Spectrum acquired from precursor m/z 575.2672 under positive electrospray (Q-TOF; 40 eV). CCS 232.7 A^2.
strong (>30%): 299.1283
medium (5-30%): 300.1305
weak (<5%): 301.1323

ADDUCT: [2M+Na]+
FORMULA: C14H17FN4O
FRAGMENTS: 299.1283 C14H17FN4NaO+
RDBE: 8
